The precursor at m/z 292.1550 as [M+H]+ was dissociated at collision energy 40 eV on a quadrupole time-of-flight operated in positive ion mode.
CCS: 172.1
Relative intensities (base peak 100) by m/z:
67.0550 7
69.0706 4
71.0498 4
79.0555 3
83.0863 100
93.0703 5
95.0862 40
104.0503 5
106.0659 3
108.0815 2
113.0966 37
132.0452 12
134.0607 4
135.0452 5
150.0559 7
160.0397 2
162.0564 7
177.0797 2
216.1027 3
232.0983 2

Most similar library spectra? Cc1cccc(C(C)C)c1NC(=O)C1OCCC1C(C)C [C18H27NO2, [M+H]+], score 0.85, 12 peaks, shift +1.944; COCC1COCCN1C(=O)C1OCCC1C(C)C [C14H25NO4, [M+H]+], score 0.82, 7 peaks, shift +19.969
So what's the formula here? C16H21NO4
Formula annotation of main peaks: 113.0966 C7H13O+; 95.0862 C7H11+; 83.0863 C6H11+
Inferred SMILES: Cc1ccc(NC(=O)C2OCCC2C(C)C)cc1C(=O)O
